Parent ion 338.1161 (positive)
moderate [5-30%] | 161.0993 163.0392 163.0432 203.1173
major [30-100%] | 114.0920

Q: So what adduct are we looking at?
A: [M+H-NH3]+
Q: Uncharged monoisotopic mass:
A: 354.1346
Q: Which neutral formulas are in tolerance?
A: C10H23ClN8O2S (+0.1 ppm), C17H23ClN2O4 (+2.1 ppm), C11H15F5N8 (+3.9 ppm), C16H26ClF2O2P (+7.5 ppm), C11H21F2N6O3P (-7.6 ppm); 76 CHNOPSFCl formulas within 10 ppm
Q: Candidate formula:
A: C17H23ClN2O4
Q: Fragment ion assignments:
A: 163.0392 C9H7O3+, 114.0920 C6H12NO+
Q: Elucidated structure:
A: COCC1(C(N)=O)CCCN1C(=O)CCc1ccc(OC)c(Cl)c1
Q: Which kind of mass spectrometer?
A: Bruker timsTOF Pro 2
Q: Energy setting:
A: 20 eV
